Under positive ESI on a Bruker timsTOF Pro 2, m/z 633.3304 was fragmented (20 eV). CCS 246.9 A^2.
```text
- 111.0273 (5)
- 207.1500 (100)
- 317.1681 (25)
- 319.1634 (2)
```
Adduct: [2M+H]+
Neutral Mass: 316.1609
Formula: C18H24N2OS
Fragments: 317.1681 C18H25N2OS+; 207.1500 C12H19N2O+; 111.0273 C6H7S+
Groups: amide; secondary amine; benzene ring; thiophene
Smiles: CCC(C)NC(=O)c1cccc(CNC(C)c2cccs2)c1
